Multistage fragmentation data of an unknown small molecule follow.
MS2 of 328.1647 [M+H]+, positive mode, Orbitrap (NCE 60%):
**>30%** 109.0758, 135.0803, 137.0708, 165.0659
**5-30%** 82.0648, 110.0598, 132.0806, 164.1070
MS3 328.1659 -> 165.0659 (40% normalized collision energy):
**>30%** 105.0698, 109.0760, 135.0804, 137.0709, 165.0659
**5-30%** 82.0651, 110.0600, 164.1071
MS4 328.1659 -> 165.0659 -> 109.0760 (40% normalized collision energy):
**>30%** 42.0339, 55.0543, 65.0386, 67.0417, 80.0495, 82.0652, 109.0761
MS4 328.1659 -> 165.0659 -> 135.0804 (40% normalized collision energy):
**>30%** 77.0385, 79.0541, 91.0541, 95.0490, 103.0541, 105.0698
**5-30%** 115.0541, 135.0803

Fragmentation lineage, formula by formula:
C18H22N3O3+ -(C10H13NO)-> C8H9N2O2+ -(C2O2)-> C6H9N2+
- What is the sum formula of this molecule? C18H21N3O3
- Tentative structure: c1ccc(OC)c2c1CN(C(=O)Nc1c(C)ccn(C)c1=O)CC2
- Name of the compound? N-(1,4-dimethyl-2-oxo-1,2-dihydropyridin-3-yl)-5-methoxy-1,2,3,4-tetrahydroisoquinoline-2-carboxamide
